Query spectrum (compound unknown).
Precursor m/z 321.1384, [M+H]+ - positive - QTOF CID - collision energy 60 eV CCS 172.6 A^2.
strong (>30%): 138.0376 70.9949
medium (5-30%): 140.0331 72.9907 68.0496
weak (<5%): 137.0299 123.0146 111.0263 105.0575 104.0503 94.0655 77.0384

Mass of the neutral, [M+H]+ basis: 321.1384 - 1.0073 = 320.1311 Da
Accurate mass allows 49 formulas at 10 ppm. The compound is C15H20N4O2S (+1.3 ppm, 8 rings plus double bonds).
Interpreting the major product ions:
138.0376 C7H8NS+, loss of C8H13N3O2
137.0299 C7H7NS+, loss of C8H14N3O2
123.0146 C6H5NS+, loss of C9H16N3O2
68.0496 C4H6N+, loss of C11H15N3O2S
Which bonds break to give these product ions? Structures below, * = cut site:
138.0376 *Cc1csc(C2CC2)n1
137.0299 *Cc1csc(C2CC2)n1
123.0146 *c1csc(C2CC2)n1
Answer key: 5-[(2R,4S)-1-[(2-cyclopropyl-1,3-thiazol-4-yl)methyl]-4-methoxypyrrolidin-2-yl]-3-methyl-1,2,4-oxadiazole (C15H20N4O2S); SMILES COC1CC(c2nc(C)no2)N(Cc2csc(C3CC3)n2)C1
